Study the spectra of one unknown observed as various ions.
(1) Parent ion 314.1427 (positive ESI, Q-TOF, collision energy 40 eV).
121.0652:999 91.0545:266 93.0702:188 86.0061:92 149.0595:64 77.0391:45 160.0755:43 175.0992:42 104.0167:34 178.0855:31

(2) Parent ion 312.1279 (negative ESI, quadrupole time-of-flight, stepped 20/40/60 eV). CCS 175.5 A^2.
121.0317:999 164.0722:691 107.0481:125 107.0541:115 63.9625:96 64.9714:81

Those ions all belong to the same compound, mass 313.1354 from 314.1427 as [M+H]+; 313.1352 from 312.1279 as [M-H]-.
Q: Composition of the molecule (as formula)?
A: C15H23NO4S
Q: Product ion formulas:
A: from the [M-H]- precursor, 164.0722 C9H10NO2-; 121.0317 C4H9O2S-; 107.0541 C4H11OS-; 64.9714 HO2S-; 63.9625 O2S-
Q: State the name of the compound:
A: 2-(4-methylphenoxy)-N-[2-(2-methylpropane-2-sulfonyl)ethyl]acetamide
Q: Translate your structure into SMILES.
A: Cc1ccc(OCC(=O)NCCS(=O)(=O)C(C)(C)C)cc1
